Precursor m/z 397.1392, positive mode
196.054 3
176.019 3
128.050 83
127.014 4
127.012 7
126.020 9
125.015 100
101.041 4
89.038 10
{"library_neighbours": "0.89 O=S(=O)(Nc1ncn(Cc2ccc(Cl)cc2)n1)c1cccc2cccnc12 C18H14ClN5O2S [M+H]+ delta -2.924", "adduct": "[M+Na]+", "candidate_formulas": "C17H24F6S (-0.8 ppm), C19H23ClN4O2 (-2.6 ppm), C11H25Cl2FN8O (-3.4 ppm), C22H24F2OS (-4.3 ppm), C16H23F5O4 (-4.5 ppm); 102 CHNOPSFCl formulas within 10 ppm", "formula": "C19H23ClN4O2", "smiles": "CC(c1nc(C2CC2)no1)N1CCN(C(=O)Cc2ccccc2Cl)CC1", "instrument": "Bruker timsTOF Pro 2", "collision_energy": "60 eV", "ccs": "184.5"}
